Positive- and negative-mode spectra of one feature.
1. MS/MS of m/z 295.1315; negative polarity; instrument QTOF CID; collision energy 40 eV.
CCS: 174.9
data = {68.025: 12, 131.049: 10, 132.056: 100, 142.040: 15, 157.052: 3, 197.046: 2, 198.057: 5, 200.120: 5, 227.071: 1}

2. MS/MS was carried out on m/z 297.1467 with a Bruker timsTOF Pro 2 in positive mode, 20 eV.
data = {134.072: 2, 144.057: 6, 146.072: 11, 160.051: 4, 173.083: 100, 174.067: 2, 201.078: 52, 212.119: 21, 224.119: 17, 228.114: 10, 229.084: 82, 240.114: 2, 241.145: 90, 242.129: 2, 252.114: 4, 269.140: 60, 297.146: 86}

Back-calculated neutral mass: 296.1388 from 295.1315 as [M-H]-, 296.1394 from 297.1467 as [M+H]+.
What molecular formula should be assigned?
C15H16N6O
Exercise: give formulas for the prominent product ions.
from the [M+H]+ precursor, 229.084 C10H9N6O+, 228.114 C13H14N3O+, 212.119 C13H14N3+, 146.072 C8H8N3+, 144.057 C8H6N3+
SMILES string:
c1cccc2nc(NC(=O)c3c[nH]nn3)n(C3CCCC3)c12
